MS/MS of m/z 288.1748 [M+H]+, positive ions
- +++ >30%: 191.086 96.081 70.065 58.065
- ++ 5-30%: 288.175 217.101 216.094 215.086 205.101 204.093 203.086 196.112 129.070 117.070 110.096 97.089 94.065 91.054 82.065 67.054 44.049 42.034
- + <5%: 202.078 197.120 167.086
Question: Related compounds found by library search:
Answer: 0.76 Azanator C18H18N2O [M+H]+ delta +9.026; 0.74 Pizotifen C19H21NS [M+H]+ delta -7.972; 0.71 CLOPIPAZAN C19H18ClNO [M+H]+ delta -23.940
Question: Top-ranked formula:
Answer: C21H21N
Question: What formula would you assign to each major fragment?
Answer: 191.086 C15H11+; 96.081 C6H10N+; 58.065 C3H8N+
Question: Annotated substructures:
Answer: tertiary amine, benzene ring
Question: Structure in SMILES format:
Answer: CN1CCC(=C2c3ccccc3C=Cc3ccccc32)CC1
Question: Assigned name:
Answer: Cyproheptadine
Question: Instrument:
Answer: Orbitrap ID-X
Question: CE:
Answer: NCE 45%
